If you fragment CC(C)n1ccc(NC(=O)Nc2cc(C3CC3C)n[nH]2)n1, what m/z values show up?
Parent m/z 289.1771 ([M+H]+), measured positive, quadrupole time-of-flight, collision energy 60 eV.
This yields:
110.035:1.00 [C4H4N3O+];
84.056:0.52 [C3H6N3+];
122.035:0.30 [C5H4N3O+];
96.056:0.26 [C4H6N3+];
82.040:0.24 [C3H4N3+];
80.050:0.06 [C5H6N+];
123.079:0.06;
94.066:0.03 [C6H8N+];
138.103:0.03 [C7H12N3+];
122.071:0.03 [C6H8N3+]
